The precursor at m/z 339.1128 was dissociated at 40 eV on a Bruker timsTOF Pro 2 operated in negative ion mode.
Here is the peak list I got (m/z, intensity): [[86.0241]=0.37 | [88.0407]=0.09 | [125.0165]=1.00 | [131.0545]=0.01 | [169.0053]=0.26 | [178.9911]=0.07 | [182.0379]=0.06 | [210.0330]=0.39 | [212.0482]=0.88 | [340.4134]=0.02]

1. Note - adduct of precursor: [M-H]-
2. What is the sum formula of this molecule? C16H21ClN2O4
3. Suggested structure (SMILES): Cc1cc(Cl)ccc1C(=O)N1CCOC(CN(C)CC(=O)O)C1
4. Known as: 2-({[4-(4-chloro-2-methylbenzoyl)morpholin-2-yl]methyl}(methyl)amino)acetic acid
